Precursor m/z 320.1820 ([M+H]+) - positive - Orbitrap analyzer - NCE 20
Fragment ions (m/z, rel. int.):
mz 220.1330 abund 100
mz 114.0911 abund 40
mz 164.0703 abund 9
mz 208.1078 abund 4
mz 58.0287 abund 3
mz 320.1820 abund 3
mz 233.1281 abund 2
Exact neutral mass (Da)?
319.1757
Best-fit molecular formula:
C14H21N7O2
Major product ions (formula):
220.1330 C13H18NO2+, 164.0703 C9H10NO2+, 114.0911 C6H12NO+, 58.0287 C2H4NO+
How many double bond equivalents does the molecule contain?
8
Molecular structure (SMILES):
CC(C)(C)NC(=O)COc1ccc(CNn2nnnc2N)cc1
